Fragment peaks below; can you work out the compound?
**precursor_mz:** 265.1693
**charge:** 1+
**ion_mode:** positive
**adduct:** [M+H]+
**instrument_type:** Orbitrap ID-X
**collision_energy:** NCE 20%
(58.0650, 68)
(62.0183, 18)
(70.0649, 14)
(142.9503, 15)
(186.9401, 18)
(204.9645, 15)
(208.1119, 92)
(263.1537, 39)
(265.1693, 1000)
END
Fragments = 208.1119 C15H14N+, 58.0650 C3H8N+
Formula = C18H20N2
Groups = tertiary amine; aniline nitrogen; benzene ring; piperazine
Smiles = CN1CCN2c3ccccc3Cc3ccccc3C2C1
Name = mianserin
